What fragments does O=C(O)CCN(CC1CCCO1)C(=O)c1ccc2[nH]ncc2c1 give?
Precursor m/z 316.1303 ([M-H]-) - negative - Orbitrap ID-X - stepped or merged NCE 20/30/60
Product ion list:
| m/z | rel. int. |
|---|---|
| 244.1089 | 100 |
| 117.0453 | 31 |
| 316.1303 | 19 |
| 160.0513 | 11 |
| 41.9981 | 8 |
